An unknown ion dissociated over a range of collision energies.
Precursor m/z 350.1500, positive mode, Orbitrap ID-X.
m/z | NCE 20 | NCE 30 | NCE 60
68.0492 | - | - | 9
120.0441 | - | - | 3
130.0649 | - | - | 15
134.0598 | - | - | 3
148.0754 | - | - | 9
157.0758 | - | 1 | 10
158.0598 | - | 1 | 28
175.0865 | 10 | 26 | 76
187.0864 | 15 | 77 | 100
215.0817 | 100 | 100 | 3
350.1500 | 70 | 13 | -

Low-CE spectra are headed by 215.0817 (C12H11N2O2+); high-CE spectra are headed by 187.0864 (C11H11N2O+).
1. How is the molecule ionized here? [M+H]+
2. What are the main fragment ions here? 215.0817 C12H11N2O2+; 187.0864 C11H11N2O+; 175.0865 C10H11N2O+; 158.0598 C10H8NO+; 157.0758 C10H9N2+; 130.0649 C9H8N+
3. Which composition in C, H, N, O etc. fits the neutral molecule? C20H19N3O3
4. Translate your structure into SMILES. CCc1nc(OCC(=O)Nc2cccc(C(C)=O)c2)c2ccccc2n1
